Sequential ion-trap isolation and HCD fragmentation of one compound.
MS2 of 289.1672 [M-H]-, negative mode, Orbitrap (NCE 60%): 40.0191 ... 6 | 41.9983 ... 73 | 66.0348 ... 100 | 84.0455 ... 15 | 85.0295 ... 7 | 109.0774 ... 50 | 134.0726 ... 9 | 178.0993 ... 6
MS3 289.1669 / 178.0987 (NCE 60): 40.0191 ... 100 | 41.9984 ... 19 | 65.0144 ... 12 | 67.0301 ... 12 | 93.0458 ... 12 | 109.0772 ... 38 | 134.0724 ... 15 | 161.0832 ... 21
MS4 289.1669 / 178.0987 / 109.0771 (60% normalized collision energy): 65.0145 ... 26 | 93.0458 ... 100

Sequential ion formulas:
C15H21N4O2-, minus C6H9NO gives C9H12N3O-, minus C3H3NO gives C6H9N2-
Identify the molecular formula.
C15H22N4O2
Structure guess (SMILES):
CC(C)c1cc(C(=O)N2CCN(C(=O)C3CC3)CC2)n[nH]1
